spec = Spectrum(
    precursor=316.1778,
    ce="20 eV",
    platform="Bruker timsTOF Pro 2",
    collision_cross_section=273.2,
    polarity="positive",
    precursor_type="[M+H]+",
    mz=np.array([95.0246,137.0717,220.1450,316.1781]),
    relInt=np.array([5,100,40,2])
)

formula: C16H21N5O2
smiles: CC(C)n1cc(C(=O)N2CCC(Oc3cnccn3)CC2)cn1
